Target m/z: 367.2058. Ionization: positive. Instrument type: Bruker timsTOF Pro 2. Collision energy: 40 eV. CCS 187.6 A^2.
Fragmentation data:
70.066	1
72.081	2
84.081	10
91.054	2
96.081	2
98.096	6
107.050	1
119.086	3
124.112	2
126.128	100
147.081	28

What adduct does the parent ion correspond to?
[M+H]+
Give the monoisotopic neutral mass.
366.1977
Diagnostic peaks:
91.054 = benzyl/tropylium, 84.081 = tetrahydropyridinium (piperidine type)
Empirical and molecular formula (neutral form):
C19H30N2O3S
Does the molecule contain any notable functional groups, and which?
tertiary amine, sulfonamide, benzene ring, piperidine
Predicted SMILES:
N1(CCC)CCC(N(C)S(=O)(=O)CCc2ccc3c(c2)CCO3)CC1
